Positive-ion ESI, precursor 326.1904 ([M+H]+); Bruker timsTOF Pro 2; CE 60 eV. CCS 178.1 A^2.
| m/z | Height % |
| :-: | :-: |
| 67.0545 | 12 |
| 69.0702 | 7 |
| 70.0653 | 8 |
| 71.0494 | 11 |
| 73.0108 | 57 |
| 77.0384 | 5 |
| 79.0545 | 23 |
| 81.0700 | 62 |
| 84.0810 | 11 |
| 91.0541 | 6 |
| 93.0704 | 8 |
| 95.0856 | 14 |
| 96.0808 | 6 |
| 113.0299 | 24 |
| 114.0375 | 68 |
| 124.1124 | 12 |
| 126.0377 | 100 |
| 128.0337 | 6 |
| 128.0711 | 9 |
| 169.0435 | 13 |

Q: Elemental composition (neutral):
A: C16H27N3O2S
Q: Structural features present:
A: alcohol; urea; pyrrolidine; thiazole
Q: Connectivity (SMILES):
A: Cc1cnc(CCNC(=O)N2CCCC2(CO)CC(C)C)s1
Q: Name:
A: 2-(hydroxymethyl)-N-[2-(5-methyl-1,3-thiazol-2-yl)ethyl]-2-(2-methylpropyl)pyrrolidine-1-carboxamide
